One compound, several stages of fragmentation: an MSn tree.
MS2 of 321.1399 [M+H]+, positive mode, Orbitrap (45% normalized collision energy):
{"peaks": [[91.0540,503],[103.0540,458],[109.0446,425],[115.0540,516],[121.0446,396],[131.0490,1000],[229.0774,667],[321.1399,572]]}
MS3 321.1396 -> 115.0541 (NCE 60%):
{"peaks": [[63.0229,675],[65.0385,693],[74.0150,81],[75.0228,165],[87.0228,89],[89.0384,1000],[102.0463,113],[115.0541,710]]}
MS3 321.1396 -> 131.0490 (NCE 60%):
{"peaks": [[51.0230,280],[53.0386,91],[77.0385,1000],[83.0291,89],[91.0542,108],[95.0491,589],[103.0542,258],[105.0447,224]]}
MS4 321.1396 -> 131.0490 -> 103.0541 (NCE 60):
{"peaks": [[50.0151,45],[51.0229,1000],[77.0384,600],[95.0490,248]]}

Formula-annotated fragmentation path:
C20H18FN2O+ -(C11H11FN2O)-> C9H7+
Empirical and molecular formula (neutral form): C20H17FN2O. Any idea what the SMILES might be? Cc1noc2c1N=C(c1ccc(F)cc1)CC(c1ccccc1)C2.
